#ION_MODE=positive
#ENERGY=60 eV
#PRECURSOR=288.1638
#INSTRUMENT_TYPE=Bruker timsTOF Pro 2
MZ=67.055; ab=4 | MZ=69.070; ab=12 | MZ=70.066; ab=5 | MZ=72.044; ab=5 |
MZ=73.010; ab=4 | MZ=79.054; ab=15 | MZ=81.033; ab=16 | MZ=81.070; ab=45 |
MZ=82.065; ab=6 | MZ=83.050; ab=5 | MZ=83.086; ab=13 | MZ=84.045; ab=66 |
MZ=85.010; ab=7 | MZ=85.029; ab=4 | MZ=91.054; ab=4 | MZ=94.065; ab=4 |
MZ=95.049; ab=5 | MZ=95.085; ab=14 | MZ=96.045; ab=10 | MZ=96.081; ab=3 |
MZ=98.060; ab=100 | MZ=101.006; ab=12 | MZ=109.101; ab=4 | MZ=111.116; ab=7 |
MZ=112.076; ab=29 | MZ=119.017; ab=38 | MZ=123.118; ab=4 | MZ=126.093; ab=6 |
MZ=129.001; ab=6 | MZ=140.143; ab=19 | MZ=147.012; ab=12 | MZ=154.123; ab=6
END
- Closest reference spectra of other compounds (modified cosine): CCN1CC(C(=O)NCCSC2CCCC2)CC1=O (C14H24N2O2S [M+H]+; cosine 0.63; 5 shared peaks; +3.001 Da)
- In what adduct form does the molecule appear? [M+H]+
- Candidate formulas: C10H24F2N3O2P (-3.1 ppm), C14H25NO3S (+3.5 ppm), C12H22FN5S (-5.1 ppm), C11H23F2NO5 (+7.3 ppm); 12 CHNOPSFCl formulas within 10 ppm
- State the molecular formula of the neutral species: C14H25NO3S
- Give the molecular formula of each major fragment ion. 98.060 C5H8NO+; 84.045 C4H6NO+; 81.070 C6H9+
- Record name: 2-(1,1-dioxo-1lambda6-thietan-3-yl)-N-[(1-methylcycloheptyl)methyl]acetamide
- Give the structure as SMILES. C1CCCC(C)(CNC(=O)CC2CS(=O)(=O)C2)CC1
